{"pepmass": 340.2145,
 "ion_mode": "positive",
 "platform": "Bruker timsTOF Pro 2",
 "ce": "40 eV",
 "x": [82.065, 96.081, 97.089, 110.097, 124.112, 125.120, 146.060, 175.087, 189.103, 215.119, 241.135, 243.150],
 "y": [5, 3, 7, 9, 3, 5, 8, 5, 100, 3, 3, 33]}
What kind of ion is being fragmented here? [M+H]+. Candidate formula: C19H25N5O. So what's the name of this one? 2-(2-{3-[(3,5-dimethyl-1H-1,2,4-triazol-1-yl)methyl]piperidin-1-yl}ethoxy)benzonitrile. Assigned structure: c1cccc(C#N)c1OCCN1CCCC(Cn2nc(C)nc2C)C1.
